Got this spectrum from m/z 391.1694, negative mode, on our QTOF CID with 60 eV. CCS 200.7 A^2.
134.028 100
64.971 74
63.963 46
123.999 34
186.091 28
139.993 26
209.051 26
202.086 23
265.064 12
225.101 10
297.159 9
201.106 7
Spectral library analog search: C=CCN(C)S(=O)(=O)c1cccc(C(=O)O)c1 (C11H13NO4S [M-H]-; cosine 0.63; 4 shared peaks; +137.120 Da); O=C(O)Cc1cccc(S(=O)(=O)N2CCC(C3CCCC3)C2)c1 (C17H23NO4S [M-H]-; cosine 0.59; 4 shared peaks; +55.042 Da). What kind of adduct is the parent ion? [M-H]-. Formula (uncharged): C20H28N2O4S. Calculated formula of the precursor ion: C20H27N2O4S-. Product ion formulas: 186.091 C12H12NO-, 134.028 C4H8NO2S-, 123.999 C6H4OS-, 64.971 HO2S-, 63.963 O2S-. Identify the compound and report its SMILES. C(NS(=O)(=O)c1cccc(C(=O)N2CCC3(CC(OCC)C3)C2)c1)C1CC1.
